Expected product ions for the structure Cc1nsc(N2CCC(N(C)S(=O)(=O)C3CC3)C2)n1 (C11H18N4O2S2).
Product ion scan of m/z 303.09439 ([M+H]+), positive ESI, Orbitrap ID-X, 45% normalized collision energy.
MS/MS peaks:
m/z 68.04936=15.9 70.06501=100.0 73.01052=3.6 74.00578=4.1 82.06501=3.5 83.07280=3.6 94.05249=5.3 95.06029=20.3 100.02142=21.3 127.03236=23.4 128.02760=21.4 129.03546=3.7 142.04326=3.7 157.06673=3.8 168.05896=70.8 303.09454=16.1
